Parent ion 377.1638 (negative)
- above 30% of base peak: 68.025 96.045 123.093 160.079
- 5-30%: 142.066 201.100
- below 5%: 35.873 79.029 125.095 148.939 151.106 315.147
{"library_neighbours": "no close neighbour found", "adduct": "[M+HCOO]-", "neutral_mass": "332.1649", "candidate_formulas": "C17H21FN4O2 (+2.2 ppm), C9H25FN6O4S (+4.2 ppm), C12H24N6O3S (+7.6 ppm); 42 CHNOPSFCl formulas within 10 ppm", "formula": "C17H21FN4O2", "smiles": "O=C(CCc1ccc(F)cc1)N1CCCC(O)(Cn2ccnn2)C1", "instrument": "Bruker timsTOF Pro 2", "collision_energy": "60 eV", "ccs": "184.9"}
